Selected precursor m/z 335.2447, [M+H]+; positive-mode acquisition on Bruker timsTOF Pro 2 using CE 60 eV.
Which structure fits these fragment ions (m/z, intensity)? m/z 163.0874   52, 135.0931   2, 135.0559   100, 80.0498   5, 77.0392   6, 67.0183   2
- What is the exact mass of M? 334.2369
- Annotated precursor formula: C18H31N4O2+
- Major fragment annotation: 163.0874 C9H11N2O+; 135.0559 C7H7N2O+; 80.0498 C5H6N+
- Fragment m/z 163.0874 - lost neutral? C9H20N2O
- Anyone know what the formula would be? C18H30N4O2
- Total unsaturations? 6
- SMILES: CCn1nc2c(c1C(=O)N1CCC(N(C)C)CC1)CC(C)OC2C
